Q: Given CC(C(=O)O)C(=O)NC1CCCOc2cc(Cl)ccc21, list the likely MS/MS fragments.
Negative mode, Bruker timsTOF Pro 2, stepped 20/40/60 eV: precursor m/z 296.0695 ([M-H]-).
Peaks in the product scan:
72.045 [8] 126.996 [33] 143.051 [4] 154.007 [16] 168.022 [17] 175.064 [16] 179.027 [100] 196.053 [15] 209.073 [13] 211.040 [21] 252.079 [99]
